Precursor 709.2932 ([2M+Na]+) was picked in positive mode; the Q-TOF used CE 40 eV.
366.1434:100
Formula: C18H21N3O4. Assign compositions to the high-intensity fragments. 366.1434 C18H21N3NaO4+.
